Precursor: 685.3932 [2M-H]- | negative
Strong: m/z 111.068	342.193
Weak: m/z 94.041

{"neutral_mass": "343.2008", "formula": "C18H25N5O2", "rdbe": "9", "groups": "urea; benzene ring", "smiles": "CC(NC(=O)NCc1ccc(OC2CCCCC2)cc1)c1nc[nH]n1", "instrument": "Bruker timsTOF Pro 2", "collision_energy": "stepped 20/40/60 eV", "ccs": "252.9"}
